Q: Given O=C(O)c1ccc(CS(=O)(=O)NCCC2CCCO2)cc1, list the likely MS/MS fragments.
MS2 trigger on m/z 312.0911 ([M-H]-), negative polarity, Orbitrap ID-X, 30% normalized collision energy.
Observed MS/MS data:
```text
312.091	178 = C14H18NO5S-
268.101	173 = C13H18NO3S-
250.090	43 = C13H16NO2S-
238.090	37 = C12H16NO2S-
226.054	47 = C10H12NO3S-
192.033	31
182.028	43 = C8H8NO2S-
178.054	1000 = C6H12NO3S-
177.046	27 = C6H11NO3S-
170.028	104 = C7H8NO2S-
155.017	27 = C7H7O2S-
151.040	29
134.037	24 = C8H6O2-
91.981	26 = CH2NO2S-
64.970	51 = HO2S-
63.962	164 = O2S-
```
